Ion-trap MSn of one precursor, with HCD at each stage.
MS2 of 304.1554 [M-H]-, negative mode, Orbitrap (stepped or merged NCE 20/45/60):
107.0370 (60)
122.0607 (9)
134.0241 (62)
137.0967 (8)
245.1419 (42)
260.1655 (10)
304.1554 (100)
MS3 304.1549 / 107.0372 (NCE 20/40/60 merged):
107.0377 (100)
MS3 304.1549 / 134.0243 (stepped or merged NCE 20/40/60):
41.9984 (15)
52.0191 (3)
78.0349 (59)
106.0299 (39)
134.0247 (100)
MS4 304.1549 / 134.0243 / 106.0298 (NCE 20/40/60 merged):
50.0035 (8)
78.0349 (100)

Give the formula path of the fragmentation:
C17H22NO4-, minus C11H17O3 gives C6H5NO-
C17H22NO4-, minus C10H18O2 gives C7H4NO2-, minus CO gives C6H4NO-
Elemental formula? C17H23NO4
Top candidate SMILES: COc1ccc(NC(=O)C2CCC(C)(C(=O)O)C2(C)C)cc1
